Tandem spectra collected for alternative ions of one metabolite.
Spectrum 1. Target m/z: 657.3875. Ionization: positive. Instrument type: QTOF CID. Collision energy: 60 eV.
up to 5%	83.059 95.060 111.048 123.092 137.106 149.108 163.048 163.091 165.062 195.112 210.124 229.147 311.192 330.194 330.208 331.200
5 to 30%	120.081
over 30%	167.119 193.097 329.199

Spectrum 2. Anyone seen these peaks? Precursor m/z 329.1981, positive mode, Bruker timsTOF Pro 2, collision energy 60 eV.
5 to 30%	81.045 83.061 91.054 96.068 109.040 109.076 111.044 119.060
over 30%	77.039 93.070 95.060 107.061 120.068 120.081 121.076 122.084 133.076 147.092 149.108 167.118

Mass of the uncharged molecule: 328.1901 from 657.3875 as [2M+H]+; 328.1908 from 329.1981 as [M+H]+.
Question: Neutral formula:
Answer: C18H24N4O2
Question: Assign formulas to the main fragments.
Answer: from the [M+H]+ precursor, 122.084 C7H10N2+, 121.076 C7H9N2+, 120.081 C8H10N+, 107.061 C6H7N2+, 95.060 C5H7N2+
Question: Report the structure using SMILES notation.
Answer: Cc1cc(C)c(CNC(=O)C2CCCOC2c2nccn2C)cn1
